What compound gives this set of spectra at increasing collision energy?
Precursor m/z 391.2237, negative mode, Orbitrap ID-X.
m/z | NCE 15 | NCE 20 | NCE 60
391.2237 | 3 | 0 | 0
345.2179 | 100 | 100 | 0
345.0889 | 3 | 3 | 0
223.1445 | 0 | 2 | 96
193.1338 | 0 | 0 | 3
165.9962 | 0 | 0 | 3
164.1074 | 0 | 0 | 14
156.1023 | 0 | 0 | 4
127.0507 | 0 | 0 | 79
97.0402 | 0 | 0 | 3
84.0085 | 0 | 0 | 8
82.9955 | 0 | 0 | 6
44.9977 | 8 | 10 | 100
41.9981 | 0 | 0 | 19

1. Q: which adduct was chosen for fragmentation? [M+HCOO]-
2. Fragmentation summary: 345.2179 C20H29N2O3-, 223.1445 C12H19N2O2-, 164.1074 C10H14NO-, 127.0507 C5H7N2O2-, 41.9981 CNO-
3. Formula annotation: C20H30N2O3
4. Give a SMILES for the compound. C1(C(=O)NC2COCC2NC(=O)C2CCC=CCC2)CCC=CCC1
